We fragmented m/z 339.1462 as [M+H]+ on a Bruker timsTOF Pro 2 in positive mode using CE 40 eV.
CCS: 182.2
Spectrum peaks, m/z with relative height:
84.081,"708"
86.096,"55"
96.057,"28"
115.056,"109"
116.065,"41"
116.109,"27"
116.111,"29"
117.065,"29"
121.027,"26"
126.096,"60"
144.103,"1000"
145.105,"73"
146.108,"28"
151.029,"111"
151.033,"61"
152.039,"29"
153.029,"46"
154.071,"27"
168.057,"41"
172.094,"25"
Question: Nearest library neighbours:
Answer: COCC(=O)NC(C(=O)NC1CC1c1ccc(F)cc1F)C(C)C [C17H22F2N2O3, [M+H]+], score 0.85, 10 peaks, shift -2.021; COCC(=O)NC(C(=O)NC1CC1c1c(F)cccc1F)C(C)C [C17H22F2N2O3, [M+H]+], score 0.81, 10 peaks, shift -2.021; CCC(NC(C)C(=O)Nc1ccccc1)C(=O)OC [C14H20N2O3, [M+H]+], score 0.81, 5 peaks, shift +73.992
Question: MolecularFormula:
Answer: C17H23ClN2O3
Question: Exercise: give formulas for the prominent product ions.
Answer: 151.033 C9H8Cl+; 144.103 C7H14NO2+; 115.056 C9H7+; 86.096 C5H12N+; 84.081 C5H10N+
Question: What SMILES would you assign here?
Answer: COCC(=O)NC(C(=O)NC1CC1c1cccc(Cl)c1)C(C)C
